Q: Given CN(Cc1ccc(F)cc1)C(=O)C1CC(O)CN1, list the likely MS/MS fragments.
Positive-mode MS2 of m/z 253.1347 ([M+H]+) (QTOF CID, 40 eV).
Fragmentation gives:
68.051:9 83.030:5 86.061:61 109.046:100
